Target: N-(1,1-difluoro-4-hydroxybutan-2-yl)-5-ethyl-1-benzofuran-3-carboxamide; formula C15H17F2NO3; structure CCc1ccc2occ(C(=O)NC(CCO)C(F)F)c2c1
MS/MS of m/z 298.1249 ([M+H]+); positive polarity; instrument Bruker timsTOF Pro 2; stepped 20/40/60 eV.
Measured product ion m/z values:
173.0603 999
130.0417 108
115.0546 102
91.0545 67
102.0468 42
117.0698 35
158.0364 29
